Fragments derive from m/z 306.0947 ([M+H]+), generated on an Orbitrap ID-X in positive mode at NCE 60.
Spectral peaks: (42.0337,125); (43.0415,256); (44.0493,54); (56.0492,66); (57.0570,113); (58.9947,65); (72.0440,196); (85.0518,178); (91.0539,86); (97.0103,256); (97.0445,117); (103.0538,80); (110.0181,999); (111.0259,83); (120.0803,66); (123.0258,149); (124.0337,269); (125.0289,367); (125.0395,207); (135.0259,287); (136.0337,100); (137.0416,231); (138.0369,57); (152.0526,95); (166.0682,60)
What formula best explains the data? C16H16FNO2S
SMILES: O=C(COc1ccc(F)cc1)N1CCC(c2ccsc2)C1
